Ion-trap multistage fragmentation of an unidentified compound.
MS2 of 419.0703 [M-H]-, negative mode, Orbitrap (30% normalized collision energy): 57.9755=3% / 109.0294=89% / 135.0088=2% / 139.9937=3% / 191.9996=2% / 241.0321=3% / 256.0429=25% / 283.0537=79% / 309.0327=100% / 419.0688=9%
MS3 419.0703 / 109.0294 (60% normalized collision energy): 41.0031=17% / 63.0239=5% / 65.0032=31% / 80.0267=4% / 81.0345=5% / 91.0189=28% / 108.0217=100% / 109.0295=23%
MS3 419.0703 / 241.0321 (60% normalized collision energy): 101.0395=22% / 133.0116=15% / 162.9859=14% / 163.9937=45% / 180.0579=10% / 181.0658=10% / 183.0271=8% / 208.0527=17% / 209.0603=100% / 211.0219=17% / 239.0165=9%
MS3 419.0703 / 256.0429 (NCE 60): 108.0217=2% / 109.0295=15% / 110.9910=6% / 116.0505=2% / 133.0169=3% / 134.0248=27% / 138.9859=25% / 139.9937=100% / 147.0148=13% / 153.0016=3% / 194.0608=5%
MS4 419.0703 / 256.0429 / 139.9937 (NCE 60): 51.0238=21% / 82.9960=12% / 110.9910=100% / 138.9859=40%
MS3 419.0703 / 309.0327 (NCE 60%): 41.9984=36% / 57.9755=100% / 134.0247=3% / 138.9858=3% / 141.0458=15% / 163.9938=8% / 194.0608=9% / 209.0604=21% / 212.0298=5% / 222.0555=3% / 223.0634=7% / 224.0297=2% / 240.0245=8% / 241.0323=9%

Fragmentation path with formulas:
C22H15N2O5S-, minus C16H10N2O3S gives C6H5O2-
C22H15N2O5S-, minus C6H6O2 gives C16H9N2O3S-
1. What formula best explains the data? C22H16N2O5S
2. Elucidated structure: O=C(Nc1nc(-c2ccc(O)c(O)c2)c(-c2ccccc2)s1)c1ccc(O)c(O)c1
3. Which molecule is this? COH29
